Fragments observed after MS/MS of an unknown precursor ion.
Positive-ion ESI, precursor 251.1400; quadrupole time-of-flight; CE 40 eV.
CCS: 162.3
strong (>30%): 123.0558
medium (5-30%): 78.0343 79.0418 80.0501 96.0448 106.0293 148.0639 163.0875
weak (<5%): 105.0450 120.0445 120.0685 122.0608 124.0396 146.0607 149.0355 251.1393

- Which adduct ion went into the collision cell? [M+H]+
- Exact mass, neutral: 250.1317
- What's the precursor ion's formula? C13H19N2O3+
- Peak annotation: 123.0558 C6H7N2O+, 80.0501 C5H6N+, 78.0343 C5H4N+
- Interpret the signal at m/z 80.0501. C5H6N+
- Which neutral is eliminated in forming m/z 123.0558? C7H12O2
- Identify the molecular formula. C13H18N2O3
- What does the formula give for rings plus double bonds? 6
- Functional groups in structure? carboxylic acid, amide, pyridine
- Annotated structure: CC(C)(NC(=O)c1cccnc1)C(C)(C)C(=O)O
